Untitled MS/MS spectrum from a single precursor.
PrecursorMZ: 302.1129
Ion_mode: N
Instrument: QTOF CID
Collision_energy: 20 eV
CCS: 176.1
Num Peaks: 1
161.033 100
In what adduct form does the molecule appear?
[M-H]-
Molecular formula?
C13H16F3N3O2
2D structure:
O=C(Nc1ccc(C(F)(F)F)nc1)NC1(CO)CCCC1
Which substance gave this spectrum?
3-[1-(hydroxymethyl)cyclopentyl]-1-[6-(trifluoromethyl)pyridin-3-yl]urea
